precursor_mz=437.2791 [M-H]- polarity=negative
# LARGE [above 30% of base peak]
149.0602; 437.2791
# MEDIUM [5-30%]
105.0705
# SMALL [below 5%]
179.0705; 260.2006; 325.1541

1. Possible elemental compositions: C20H43N2O6P (+1.1 ppm), C27H38N2O3 (-4.3 ppm), C22H38N4O5 (+4.9 ppm); 29 CHNOPSFCl formulas within 5 ppm
2. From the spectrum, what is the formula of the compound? C27H38N2O3
3. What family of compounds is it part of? Benzoic acids and derivatives
4. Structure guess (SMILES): CCCC(N(NC(=O)c1cccc(OC)c1CC)C(=O)c1cc(C)cc(C)c1)C(C)(C)C
5. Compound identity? Veledimex
6. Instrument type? Orbitrap ID-X
7. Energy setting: merged NCE 20/30/60
